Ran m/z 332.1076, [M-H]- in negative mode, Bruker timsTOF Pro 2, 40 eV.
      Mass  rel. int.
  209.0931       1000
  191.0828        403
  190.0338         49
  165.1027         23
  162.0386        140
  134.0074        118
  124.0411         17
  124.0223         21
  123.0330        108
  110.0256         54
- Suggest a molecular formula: C16H19N3O3S
- Elucidated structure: CC(C)(CNC(=O)C12CCC(=O)N1c1ccccc1S2)C(N)=O
